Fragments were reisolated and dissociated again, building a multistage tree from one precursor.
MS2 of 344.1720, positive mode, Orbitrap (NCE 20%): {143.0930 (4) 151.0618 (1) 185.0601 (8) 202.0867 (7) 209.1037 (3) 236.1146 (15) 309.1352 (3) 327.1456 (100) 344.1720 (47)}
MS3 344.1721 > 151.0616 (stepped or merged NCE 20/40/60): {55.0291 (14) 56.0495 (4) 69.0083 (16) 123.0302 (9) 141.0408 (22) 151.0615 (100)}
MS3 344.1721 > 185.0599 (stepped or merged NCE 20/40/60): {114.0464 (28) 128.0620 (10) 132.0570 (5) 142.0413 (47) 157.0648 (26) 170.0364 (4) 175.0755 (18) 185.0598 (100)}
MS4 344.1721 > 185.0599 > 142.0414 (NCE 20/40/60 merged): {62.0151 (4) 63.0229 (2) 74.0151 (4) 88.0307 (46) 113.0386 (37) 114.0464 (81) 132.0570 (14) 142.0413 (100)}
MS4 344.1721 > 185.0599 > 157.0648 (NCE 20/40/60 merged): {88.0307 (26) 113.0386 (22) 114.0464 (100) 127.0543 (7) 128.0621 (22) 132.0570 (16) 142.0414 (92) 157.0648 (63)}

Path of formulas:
C17H22N5O3+ -(C11H15NO2)-> C6H7N4O+
C17H22N5O3+ -(C5H13N5O)-> C12H9O2+ -(C2H3O)-> C10H6O+
C17H22N5O3+ -(C5H13N5O)-> C12H9O2+ -(CO)-> C11H9O+
PRECURSOR_TYPE: [M+H]+. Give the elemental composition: C17H21N5O3. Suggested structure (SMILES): COc1ccc(C2C(C(N)=O)=C(C)Nc3nc(CCCO)nn32)cc1.
